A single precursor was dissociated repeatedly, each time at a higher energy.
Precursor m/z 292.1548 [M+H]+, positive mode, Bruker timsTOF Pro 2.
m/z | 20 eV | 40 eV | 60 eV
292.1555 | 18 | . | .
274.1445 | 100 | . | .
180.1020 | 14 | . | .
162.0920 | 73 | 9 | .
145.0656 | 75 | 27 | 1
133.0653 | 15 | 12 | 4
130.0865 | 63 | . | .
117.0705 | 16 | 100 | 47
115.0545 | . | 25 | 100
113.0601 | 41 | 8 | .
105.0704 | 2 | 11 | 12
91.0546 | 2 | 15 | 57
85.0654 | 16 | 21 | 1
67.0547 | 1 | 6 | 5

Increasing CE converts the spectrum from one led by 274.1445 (C16H20NO3+) to one led by 115.0545 (C9H7+).
1. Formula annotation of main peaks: 274.1445 C16H20NO3+, 180.1020 C10H14NO2+, 162.0920 C10H12NO+, 145.0656 C10H9O+, 133.0653 C9H9O+, 130.0865 C6H12NO2+, 117.0705 C9H9+, 115.0545 C9H7+
2. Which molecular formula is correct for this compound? C16H21NO4
3. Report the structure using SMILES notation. c1(CC(CNC(=O)C2CCCOC2)C(=O)O)ccccc1
